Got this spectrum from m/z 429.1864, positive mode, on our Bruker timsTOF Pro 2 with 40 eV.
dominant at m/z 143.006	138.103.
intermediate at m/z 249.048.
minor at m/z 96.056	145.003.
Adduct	[M+H]+
Formula	C23H26ClFN4O
Precursor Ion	C23H27ClFN4O+
Fragments	249.048 C14H11ClFO+; 143.006 C7H5ClF+; 138.103 C7H12N3+
Smiles	CC(NCc1ccc(OCc2c(F)cccc2Cl)cc1)c1nnc2n1CCCCC2
